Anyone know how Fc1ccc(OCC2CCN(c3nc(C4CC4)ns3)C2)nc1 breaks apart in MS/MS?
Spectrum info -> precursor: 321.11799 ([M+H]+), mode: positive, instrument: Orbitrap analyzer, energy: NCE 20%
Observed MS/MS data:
154.04322 27
208.09046 203
321.11814 999
